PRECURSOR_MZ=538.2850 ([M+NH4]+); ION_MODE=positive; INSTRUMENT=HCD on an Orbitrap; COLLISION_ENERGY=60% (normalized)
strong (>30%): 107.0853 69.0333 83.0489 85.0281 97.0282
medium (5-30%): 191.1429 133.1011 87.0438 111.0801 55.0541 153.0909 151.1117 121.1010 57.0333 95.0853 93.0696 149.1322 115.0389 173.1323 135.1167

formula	C24H40O12
fragments	107.0853 C8H11+, 83.0489 C5H7O+, 69.0333 C4H5O+
rdbe	5
np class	Terpenoids / Apocarotenoids / Megastigmanes
smiles	CC(C=CC1(O)C(C)CC(=O)CC1(C)C)OC1OC(COC2OCC(O)C(O)C2O)C(O)C(O)C1O
reported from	Alangium platanifolium
